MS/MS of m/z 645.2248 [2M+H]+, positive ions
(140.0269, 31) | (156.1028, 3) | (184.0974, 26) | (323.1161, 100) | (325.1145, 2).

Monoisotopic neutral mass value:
322.1084
Formula:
C16H19ClN2O3
What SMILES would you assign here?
C1CCOCCN1C(=O)C1CC(=O)N(c2ccccc2Cl)C1
MS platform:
Bruker timsTOF Pro 2
Energy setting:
20/40/60 eV combined
Collision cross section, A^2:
246.6
